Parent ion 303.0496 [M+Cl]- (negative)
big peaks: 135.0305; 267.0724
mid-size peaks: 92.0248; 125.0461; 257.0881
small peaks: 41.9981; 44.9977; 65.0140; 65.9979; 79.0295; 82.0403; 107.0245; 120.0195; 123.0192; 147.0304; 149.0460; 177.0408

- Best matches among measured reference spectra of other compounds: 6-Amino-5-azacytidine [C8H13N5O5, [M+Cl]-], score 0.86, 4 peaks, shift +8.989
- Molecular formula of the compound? C10H12N4O5
- Parent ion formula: C10H12ClN4O5-
- Candidate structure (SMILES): OCC1OC(n2ncc3c(O)ncnc32)C(O)C1O
- Which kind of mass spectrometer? Orbitrap ID-X
- CE: NCE 15/20/60 merged
